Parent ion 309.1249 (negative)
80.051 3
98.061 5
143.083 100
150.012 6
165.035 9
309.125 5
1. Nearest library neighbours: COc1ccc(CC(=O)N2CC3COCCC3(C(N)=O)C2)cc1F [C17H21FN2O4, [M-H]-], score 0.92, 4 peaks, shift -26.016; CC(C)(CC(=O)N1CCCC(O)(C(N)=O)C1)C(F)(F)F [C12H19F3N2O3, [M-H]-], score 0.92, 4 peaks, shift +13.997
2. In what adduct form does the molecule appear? [M-H]-
3. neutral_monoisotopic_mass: 310.1329
4. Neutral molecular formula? C15H19FN2O4
5. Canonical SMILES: COc1ccc(F)cc1CC(=O)N1CCCC(O)(C(N)=O)C1
6. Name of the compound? 1-[2-(5-fluoro-2-methoxyphenyl)acetyl]-3-hydroxypiperidine-3-carboxamide
7. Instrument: Bruker timsTOF Pro 2
8. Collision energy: stepped 20/40/60 eV
9. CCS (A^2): 168.4
